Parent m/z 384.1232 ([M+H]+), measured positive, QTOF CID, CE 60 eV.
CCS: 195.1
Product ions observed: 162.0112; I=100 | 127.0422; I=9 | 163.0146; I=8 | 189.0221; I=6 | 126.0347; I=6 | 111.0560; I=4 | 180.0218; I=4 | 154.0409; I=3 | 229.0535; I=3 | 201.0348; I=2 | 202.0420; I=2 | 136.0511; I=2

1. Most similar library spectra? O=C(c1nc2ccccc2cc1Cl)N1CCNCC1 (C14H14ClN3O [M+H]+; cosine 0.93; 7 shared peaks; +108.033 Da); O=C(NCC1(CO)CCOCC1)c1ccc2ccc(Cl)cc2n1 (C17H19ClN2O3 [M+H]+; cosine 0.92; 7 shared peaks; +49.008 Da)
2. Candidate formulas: C19H18ClN5O2 (+2.7 ppm), C14H23FNO8P (+3.6 ppm), C19H15F2N5O2 (-9.0 ppm); 130 CHNOPSFCl formulas within 10 ppm
3. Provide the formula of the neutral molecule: C19H18ClN5O2
4. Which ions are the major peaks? 189.0221 C10H6ClN2+; 162.0112 C9H5ClN+; 127.0422 C9H5N+; 126.0347 C9H4N+; 111.0560 C5H7N2O+
5. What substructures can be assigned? amide; methoxy; benzene ring; pyridine; piperazine; pyrimidine; aryl chloride
6. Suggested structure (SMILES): COc1cc(N2CCN(C(=O)c3cc(Cl)c4ccccc4n3)CC2)ncn1
